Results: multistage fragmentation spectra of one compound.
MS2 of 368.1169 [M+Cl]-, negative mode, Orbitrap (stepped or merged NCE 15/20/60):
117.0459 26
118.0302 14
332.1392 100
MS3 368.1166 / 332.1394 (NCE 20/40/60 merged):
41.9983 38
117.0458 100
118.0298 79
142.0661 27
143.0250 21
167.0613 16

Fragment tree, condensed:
C20H19ClN3O2-, minus ClH gives C20H18N3O2-
1. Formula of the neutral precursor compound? C20H19N3O2
2. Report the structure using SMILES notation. c1cccc(OCC)c1C=NNC(=O)c1cc2ccccc2nc1C
